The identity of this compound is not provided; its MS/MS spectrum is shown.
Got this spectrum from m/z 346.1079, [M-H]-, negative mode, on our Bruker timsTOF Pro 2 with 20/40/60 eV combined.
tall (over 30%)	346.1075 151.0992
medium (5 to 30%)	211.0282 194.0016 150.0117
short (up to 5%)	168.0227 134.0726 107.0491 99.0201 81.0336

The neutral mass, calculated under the [M-H]- assumption, is 346.1079 + 1.0073 = 347.1152 Da.
Formula: C16H18ClN5O2, +0.8 ppm, RDBE 10 (one of 76 candidates at 10 ppm).
What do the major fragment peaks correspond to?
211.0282 C9H8ClN2O2-, loss of C7H9N3
194.0016 C9H5ClNO2-, loss of C7H12N4
151.0992 C7H11N4-, loss of C9H6ClNO2
150.0117 C8H5ClN-, loss of C8H12N4O2
134.0726 C7H8N3-, loss of C9H9ClN2O2
99.0201 C3H3N2O2-, loss of C13H14ClN3
Parts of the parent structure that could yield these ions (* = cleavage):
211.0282 *N(*)C(=O)CNC(=O)c1cccc(Cl)c1
194.0016 *C(=O)CNC(=O)c1cccc(Cl)c1
151.0992 *N1CCCCC1c1nc[nH]n1
134.0726 *CCCCC(*)c1nc[nH]n1
Formula C16H18ClN5O2 - structure O=C(NCC(=O)N1CCCCC1c1nc[nH]n1)c1cccc(Cl)c1.
